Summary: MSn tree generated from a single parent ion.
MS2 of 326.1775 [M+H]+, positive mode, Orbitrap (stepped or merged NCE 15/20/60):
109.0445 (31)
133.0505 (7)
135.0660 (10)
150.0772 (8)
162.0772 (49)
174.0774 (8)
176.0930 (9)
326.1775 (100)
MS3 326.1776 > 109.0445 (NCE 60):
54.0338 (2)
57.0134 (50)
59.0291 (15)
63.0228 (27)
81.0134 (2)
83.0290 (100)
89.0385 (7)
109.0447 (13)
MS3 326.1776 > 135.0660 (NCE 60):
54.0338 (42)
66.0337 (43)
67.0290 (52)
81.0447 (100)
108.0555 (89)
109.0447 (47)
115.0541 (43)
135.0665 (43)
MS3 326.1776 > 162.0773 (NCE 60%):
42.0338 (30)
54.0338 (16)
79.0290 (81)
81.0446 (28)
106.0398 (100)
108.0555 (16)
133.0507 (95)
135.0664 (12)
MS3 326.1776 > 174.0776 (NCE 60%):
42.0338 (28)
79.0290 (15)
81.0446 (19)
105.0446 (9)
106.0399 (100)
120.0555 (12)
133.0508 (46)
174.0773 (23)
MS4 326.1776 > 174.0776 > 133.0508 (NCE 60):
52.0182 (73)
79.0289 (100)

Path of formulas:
C18H21FN5+ -(C11H15N5)-> C7H6F+
C18H21FN5+ -(C12H14FN)-> C6H7N4+
C18H21FN5+ -(C11H13F)-> C7H8N5+
C18H21FN5+ -(C10H13F)-> C8H8N5+ -(C2H3N)-> C6H5N4+
{"formula": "C18H20FN5", "smiles": "Fc1ccc(CC2CCN(c3ncnc4c3ncn4C)CC2)cc1"}
